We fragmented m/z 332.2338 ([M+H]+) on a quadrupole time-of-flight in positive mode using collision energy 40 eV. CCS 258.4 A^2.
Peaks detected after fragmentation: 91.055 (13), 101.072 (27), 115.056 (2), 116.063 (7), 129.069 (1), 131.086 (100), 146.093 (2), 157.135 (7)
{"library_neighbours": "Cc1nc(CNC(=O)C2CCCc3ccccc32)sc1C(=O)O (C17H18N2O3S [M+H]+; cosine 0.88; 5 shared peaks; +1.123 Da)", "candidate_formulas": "C19H29N3O2 (+1.6 ppm), C17H34NO3P (-3.3 ppm), C18H34ClNO2 (-3.9 ppm); 13 CHNOPSFCl formulas within 10 ppm", "formula": "C19H29N3O2", "fragments": "131.086 C10H11+, 101.072 C4H9N2O+, 91.055 C7H7+", "smiles": "CN(CC(=O)NC1CCCc2ccccc21)CC(=O)NC(C)(C)C"}
